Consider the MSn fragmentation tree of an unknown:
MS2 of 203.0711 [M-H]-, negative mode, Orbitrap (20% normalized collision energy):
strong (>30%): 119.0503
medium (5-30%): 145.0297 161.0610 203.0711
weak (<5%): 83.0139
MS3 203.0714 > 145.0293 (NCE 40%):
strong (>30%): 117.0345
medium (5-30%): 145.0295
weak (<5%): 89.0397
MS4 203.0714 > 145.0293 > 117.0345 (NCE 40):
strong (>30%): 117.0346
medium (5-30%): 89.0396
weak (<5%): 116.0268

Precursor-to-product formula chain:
C12H11O3- -(C3H6O)-> C9H5O2- -(CO)-> C8H5O-
1. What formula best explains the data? C12H12O3
2. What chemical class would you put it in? Benzene and substituted derivatives / Styrenes
3. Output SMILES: CC(=O)C=C(O)C=Cc1ccc(O)cc1
4. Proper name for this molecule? (3Z,5E)-4-hydroxy-6-(4-hydroxyphenyl)hexa-3,5-dien-2-one
